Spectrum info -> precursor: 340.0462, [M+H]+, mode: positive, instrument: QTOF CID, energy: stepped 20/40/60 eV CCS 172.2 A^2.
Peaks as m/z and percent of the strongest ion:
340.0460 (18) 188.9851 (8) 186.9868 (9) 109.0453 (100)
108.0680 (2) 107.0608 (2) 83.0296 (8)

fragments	186.9868 C6H8BrN2+; 109.0453 C7H6F+
formula	C14H15BrFN3O
rdbe	8
smiles	Cc1nn(CC(=O)NCc2ccccc2F)c(C)c1Br
